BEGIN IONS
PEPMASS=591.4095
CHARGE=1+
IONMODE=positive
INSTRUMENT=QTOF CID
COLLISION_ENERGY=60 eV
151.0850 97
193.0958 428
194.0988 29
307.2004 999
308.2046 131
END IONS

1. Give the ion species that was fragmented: [2M+Na]+
2. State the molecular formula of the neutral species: C15H28N2O3
3. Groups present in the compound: amide; lactam; alcohol
4. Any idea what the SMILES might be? CCCC(O)(CCC)CC(=O)N1CCCNC(=O)C1C
